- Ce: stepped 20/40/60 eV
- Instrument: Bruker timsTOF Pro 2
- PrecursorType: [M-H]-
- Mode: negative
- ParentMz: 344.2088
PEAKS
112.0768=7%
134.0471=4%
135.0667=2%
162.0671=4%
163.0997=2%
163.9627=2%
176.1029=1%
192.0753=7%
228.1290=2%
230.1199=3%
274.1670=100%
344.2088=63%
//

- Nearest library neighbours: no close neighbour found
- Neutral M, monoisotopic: 345.2165
- Suggest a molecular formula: C18H27N5O2
- Assign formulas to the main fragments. 274.1670 C14H20N5O-, 162.0671 C8H8N3O-, 112.0768 C6H10NO-
- Total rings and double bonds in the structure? 8
- Propose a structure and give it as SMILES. CCCC(=O)N1CCCC(C(=O)Nc2cncnc2N2CCCC2)C1
